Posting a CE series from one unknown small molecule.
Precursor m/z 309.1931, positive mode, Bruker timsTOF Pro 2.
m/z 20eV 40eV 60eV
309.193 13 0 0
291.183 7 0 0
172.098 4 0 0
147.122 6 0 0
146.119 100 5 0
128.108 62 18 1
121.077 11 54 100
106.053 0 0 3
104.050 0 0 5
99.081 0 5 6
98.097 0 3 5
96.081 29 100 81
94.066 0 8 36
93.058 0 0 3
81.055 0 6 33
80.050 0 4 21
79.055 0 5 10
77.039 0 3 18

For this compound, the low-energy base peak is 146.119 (C7H16NO2+) and the high-energy base peak is 121.077 (C7H9N2+).
Q: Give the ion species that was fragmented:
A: [M+H]+
Q: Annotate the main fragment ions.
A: 146.119 C7H16NO2+, 128.108 C7H14NO+, 121.077 C7H9N2+, 96.081 C6H10N+, 94.066 C6H8N+, 80.050 C5H6N+
Q: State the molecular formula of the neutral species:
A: C15H24N4O3
Q: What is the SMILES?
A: COCC1(O)CCN(C(=O)NC2CCc3cn[nH]c3C2)CC1
